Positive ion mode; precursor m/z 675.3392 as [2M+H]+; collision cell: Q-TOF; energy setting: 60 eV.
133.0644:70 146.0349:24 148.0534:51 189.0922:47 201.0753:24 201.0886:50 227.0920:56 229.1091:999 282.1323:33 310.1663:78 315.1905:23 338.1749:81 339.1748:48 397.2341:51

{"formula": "C17H19N7O", "precursor_ion": "C34H39N14O2+", "smiles": "O=C(c1ccc2nncn2c1)N1CCCC1Cn1cc(C2CC2)nn1", "name": "4-cyclopropyl-1-{[(2S)-1-{[1,2,4]triazolo[4,3-a]pyridine-6-carbonyl}pyrrolidin-2-yl]methyl}-1H-1,2,3-triazole"}
